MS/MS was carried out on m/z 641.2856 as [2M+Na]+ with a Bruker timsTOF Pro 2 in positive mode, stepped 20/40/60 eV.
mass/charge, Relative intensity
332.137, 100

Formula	C18H19N3O2
